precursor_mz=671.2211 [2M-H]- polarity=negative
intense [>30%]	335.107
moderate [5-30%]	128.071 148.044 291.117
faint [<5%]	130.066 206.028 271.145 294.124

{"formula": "C16H20N2O4S", "precursor_ion": "C32H39N4O8S2-", "fragments": "335.107 C16H19N2O4S-, 291.117 C15H19N2O2S-, 148.044 C5H10NO2S-, 128.071 C6H10NO2-", "rdbe": "8", "smiles": "Cc1cc(C#N)cc(C)c1CS(=O)(=O)N1CCCC(C(=O)O)C1", "instrument": "Bruker timsTOF Pro 2", "collision_energy": "20/40/60 eV combined", "ccs": "244.2"}
